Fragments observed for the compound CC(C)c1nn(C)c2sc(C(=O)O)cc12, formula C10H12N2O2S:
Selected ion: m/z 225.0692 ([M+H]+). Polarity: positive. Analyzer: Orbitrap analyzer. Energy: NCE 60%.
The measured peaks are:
big peaks: 41.038 [C3H5+] / 43.054 [C3H7+] / 85.010 / 105.044 / 106.052 / 110.006 / 112.021 / 124.009 [C5H4N2S+] / 137.016 [C6H5N2S+] / 138.024 [C6H6N2S+] / 156.011 / 167.999 [C6H4N2O2S+]
